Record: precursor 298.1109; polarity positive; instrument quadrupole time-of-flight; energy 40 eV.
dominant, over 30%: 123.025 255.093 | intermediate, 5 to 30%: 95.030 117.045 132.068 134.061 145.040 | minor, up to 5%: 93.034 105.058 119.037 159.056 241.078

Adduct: [M+H]+
Formula: C15H12FN5O
Rdbe: 12
Groups: amide, benzene ring, aryl fluoride
Smiles: Cn1nnnc1-c1cccc(NC(=O)c2ccccc2F)c1
